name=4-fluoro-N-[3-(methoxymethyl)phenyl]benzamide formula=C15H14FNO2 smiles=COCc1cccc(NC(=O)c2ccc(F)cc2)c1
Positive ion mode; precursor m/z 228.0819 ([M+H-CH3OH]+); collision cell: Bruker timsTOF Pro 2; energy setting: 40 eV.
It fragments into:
| m/z | rel. int. | ion |
|---|---|---|
| 227.0744 | 6 | C14H10FNO+ |
| 226.0672 | 7 |  |
| 213.0598 | 4 | C13H8FNO+ |
| 210.0709 | 8 | C14H9FN+ |
| 209.0632 | 13 | C14H8FN+ |
| 208.0563 | 14 |  |
| 198.0717 | 7 | C13H9FN+ |
| 190.0656 | 9 | C14H8N+ |
| 185.0640 | 10 | C12H8FN+ |
| 183.0613 | 19 |  |
| 170.0534 | 5 |  |
| 165.0699 | 12 |  |
| 132.0450 | 47 | C8H6NO+ |
| 123.0244 | 100 | C7H4FO+ |
| 104.0497 | 21 | C7H6N+ |
| 95.0293 | 83 | C6H4F+ |
| 78.0336 | 7 |  |
| 77.0387 | 34 | C6H5+ |
| 75.0232 | 9 | C6H3+ |
| 74.0149 | 3 | C6H2+ |
CCS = 145.5
